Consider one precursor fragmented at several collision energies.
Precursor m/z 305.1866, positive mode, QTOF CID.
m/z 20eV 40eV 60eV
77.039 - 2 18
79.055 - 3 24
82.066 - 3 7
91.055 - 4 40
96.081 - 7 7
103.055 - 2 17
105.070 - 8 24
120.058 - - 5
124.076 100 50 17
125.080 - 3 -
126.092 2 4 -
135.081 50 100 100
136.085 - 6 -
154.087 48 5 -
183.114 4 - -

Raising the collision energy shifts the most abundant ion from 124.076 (C7H10NO+) to 135.081 (C9H11O+).
By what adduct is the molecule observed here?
[M+H]+
Assigned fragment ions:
154.087 C8H12NO2+, 135.081 C9H11O+, 124.076 C7H10NO+, 105.070 C8H9+, 103.055 C8H7+, 91.055 C7H7+, 79.055 C6H7+, 77.039 C6H5+
Formula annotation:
C17H24N2O3
Deduced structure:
COc1ccc(CNC(=O)N2CCOCC2C2CC2)c(C)c1
Structure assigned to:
3-cyclopropyl-N-[(4-methoxy-2-methylphenyl)methyl]morpholine-4-carboxamide
